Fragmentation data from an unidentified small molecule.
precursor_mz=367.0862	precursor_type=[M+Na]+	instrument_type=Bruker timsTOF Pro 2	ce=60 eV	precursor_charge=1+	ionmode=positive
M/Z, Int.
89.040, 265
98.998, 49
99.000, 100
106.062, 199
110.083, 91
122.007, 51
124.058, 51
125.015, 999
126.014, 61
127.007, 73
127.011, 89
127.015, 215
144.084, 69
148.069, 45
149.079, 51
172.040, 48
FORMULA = C15H21ClN2O3S
GROUPS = amide; sulfonamide; benzene ring; piperidine; aryl chloride
SMILES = O=C(CCNS(=O)(=O)Cc1ccccc1Cl)N1CCCCC1
NAME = 1-(2-chlorophenyl)-N-[3-oxo-3-(piperidin-1-yl)propyl]methanesulfonamide
